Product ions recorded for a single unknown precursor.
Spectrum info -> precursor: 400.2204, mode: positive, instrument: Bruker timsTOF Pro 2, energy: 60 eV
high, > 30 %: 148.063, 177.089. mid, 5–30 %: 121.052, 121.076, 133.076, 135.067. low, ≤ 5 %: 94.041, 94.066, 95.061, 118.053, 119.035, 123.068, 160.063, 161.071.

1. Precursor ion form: [M+H]+
2. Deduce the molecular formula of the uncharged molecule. C18H25N9O2
3. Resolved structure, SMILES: COCCN1C(=O)CC(CNc2nc(N)c3cnn(C)c3n2)C1c1cnn(C)c1
